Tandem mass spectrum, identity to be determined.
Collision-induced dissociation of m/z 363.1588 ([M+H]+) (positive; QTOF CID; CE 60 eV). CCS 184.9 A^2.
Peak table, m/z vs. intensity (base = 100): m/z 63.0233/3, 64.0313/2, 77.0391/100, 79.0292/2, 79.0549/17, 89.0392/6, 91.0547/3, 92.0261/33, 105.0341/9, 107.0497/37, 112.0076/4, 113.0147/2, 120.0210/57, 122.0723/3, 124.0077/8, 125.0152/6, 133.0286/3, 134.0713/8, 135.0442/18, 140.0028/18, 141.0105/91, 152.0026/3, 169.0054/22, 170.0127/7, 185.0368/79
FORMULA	C18H23ClN4O2
SMILES	COc1cc(CNC2CCN(c3ncccn3)CC2)cc(Cl)c1OC
